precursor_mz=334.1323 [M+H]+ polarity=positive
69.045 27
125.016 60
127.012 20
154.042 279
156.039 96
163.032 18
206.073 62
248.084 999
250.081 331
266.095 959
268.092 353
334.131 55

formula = C17H20ClN3O2
smiles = O=C(CC1(O)CCC1)NCC(c1ccc(Cl)cc1)n1ccnc1
name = N-[2-(4-chlorophenyl)-2-(1H-imidazol-1-yl)ethyl]-2-(1-hydroxycyclobutyl)acetamide
instrument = Bruker timsTOF Pro 2
collision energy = 20 eV
ccs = 181.6
